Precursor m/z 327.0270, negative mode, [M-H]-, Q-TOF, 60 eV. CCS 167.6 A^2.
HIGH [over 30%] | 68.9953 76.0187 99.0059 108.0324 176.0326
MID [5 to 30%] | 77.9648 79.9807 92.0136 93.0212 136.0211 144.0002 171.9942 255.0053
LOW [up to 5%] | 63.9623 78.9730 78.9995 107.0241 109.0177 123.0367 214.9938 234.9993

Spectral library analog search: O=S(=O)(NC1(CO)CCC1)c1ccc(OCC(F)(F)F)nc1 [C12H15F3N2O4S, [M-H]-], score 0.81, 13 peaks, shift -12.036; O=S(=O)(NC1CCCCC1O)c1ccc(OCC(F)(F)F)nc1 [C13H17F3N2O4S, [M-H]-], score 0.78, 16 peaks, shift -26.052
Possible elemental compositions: C10H11F3N2O5S (+0.6 ppm), C18H13ClO2S (+5.5 ppm), C17H13O3PS (+6.0 ppm), C10H9ClN6O5 (+6.0 ppm), C12H13F4O2PS (+10.0 ppm); 113 CHNOPSFCl formulas within 10 ppm
State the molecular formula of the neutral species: C10H11F3N2O5S
Give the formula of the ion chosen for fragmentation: C10H10F3N2O5S-
Which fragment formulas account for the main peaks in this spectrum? 99.0059 C2H2F3O-, 76.0187 C5H2N-, 68.9953 CF3-
Which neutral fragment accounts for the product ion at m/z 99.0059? C8H8N2O4S
Resolved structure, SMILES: CC(NS(=O)(=O)c1ccc(OCC(F)(F)F)nc1)C(=O)O
Record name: (2S)-2-[6-(2,2,2-trifluoroethoxy)pyridine-3-sulfonamido]propanoic acid
